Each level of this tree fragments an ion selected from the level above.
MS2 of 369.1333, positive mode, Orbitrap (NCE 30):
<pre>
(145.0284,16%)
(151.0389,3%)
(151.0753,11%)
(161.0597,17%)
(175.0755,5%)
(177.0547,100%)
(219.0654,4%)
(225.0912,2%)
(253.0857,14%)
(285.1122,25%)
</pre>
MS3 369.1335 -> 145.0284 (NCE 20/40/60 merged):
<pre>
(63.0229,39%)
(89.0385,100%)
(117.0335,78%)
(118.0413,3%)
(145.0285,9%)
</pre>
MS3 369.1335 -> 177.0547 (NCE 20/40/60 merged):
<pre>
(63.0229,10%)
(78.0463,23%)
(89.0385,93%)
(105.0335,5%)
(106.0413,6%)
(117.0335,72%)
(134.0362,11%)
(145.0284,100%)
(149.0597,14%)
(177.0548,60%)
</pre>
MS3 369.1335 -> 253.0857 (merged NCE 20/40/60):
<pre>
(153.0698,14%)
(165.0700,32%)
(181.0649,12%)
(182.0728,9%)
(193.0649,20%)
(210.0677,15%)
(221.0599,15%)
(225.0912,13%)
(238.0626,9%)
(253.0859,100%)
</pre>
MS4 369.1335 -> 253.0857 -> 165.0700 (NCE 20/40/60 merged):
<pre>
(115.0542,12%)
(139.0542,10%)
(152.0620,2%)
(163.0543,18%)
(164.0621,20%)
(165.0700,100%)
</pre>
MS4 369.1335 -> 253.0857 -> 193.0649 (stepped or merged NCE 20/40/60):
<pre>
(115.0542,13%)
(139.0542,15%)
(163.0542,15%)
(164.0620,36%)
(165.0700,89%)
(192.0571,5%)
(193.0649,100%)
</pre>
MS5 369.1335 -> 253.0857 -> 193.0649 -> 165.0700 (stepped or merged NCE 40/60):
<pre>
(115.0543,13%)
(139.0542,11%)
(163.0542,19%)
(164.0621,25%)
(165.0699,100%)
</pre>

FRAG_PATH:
C21H21O6+ -(C12H16O4)-> C9H5O2+
C21H21O6+ -(C11H12O3)-> C10H9O3+
State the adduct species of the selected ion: [M+H]+. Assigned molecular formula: C21H20O6. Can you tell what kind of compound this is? Diarylheptanoids / Linear diarylheptanoids. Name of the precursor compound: (1E,4Z,6E)-5-hydroxy-1,7-bis(4-hydroxy-3-methoxyphenyl)hepta-1,4,6-trien-3-one. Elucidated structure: COc1cc(C=CC(=O)C=C(O)C=Cc2ccc(O)c(OC)c2)ccc1O. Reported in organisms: Curcuma longa, Curcuma zedoaria, Curcuma xanthorrhiza and 11 more.
